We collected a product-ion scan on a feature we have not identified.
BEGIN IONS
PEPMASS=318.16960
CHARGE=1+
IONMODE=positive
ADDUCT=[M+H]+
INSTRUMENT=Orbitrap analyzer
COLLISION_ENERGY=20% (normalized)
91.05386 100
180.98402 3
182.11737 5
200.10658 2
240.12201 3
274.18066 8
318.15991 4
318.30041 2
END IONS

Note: [M+H]+ assumed; M = 318.16960 - 1.0073 = 317.1623 Da.
At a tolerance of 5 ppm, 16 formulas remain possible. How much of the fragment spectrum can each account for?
C18H23NO4 -1.2 ppm, 98%
C12H24N5O3P +2.0 ppm, 91%
C11H23N7O2S -3.4 ppm, 94%
C15H24FNO5 -4.8 ppm, 96%
Result: C18H23NO4 (-1.2 ppm, RDBE 8). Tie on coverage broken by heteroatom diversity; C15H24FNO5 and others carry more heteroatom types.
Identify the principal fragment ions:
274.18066 C17H24NO2+, loss of carbon dioxide (CO2)
182.11737 C10H16NO2+, loss of C8H8O2
91.05386 C7H7+, loss of C11H17NO4; benzyl/tropylium
Pieces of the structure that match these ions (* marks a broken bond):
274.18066 *C1CC(C2CCN(C(=O)OCc3ccccc3)CC2)C1
182.11737 *N1CCC(C2CC(C(=O)O)C2)CC1
91.05386 *Cc1ccccc1
All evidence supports C18H23NO4 with the connectivity O=C(O)C1CC(C2CCN(C(=O)OCc3ccccc3)CC2)C1.
